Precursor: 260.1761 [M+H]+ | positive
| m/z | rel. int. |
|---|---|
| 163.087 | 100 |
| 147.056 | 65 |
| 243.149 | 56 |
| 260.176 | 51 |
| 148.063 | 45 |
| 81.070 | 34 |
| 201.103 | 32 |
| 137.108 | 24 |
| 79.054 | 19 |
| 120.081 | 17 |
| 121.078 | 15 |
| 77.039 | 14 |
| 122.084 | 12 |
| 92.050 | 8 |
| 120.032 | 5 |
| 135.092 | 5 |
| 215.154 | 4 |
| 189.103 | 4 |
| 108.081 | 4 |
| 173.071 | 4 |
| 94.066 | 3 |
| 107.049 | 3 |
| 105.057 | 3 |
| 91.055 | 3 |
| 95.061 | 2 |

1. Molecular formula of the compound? C15H21N3O
2. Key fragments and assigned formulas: 243.149 C15H19N2O+, 163.087 C9H11N2O+, 147.056 C8H7N2O+
3. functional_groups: amide; primary amine; pyridine
4. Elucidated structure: CC(C)c1ccc(NC(=O)C2CC(N)C3CC23)cn1
5. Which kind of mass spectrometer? Bruker timsTOF Pro 2
6. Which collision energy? 20/40/60 eV combined
7. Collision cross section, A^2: 165.5
